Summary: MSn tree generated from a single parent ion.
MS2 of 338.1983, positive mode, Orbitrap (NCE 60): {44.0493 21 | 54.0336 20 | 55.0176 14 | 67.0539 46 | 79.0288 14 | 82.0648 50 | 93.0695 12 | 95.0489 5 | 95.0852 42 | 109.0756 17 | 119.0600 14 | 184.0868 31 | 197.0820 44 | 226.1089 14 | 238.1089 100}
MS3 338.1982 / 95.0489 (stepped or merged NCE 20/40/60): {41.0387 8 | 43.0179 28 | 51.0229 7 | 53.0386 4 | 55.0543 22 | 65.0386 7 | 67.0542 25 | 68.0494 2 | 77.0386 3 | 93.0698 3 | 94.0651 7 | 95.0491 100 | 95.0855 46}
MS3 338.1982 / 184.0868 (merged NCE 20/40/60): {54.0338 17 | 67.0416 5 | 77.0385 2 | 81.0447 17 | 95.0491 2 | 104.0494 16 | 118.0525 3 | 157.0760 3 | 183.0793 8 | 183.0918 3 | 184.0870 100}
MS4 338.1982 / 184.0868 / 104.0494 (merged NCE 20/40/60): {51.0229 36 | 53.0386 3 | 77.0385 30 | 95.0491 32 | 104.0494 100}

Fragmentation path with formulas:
C19H24N5O+, minus C13H17N5 gives C6H7O+
{"adduct": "[M+H]+", "formula": "C19H23N5O", "smiles": "CN(CC1CCCCC1O)c1ccc2nnc(-c3ccccc3)n2n1"}
